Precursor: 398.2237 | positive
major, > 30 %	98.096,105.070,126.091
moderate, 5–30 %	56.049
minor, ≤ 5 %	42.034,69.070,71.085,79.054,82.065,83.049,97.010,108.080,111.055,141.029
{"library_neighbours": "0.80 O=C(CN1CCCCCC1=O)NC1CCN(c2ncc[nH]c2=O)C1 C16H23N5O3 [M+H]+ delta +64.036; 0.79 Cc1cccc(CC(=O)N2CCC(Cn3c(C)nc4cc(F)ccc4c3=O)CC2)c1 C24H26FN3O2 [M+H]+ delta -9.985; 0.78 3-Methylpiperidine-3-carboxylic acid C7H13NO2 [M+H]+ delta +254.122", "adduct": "[M+H]+", "formula": "C23H28FN3O2", "name": "N1-(3-FLUORO-4-METHYLPHENYL)-4-METHYL-N4-[(4-METHYLPHENYL)METHYL]PIPERIDINE-1,4-DICARBOXAMIDE", "smiles": "Cc1ccc(CNC(=O)C2(C)CCN(C(=O)Nc3ccc(C)c(F)c3)CC2)cc1", "instrument": "Orbitrap ID-X", "collision_energy": "NCE 60"}
